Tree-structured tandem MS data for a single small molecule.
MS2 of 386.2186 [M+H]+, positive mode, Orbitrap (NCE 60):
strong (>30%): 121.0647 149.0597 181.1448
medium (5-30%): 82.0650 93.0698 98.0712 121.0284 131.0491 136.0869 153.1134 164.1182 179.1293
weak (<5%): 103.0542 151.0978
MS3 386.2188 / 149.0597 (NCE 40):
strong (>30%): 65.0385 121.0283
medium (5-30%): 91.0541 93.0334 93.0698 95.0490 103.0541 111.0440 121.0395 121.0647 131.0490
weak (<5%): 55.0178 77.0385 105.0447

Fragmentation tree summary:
C20H28N5O3+, minus C11H19N5O gives C9H9O2+
1. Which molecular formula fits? C20H27N5O3
2. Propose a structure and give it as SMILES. CCOc1ccccc1C(=O)NCC(=O)N1CCC(c2nncn2CC)CC1
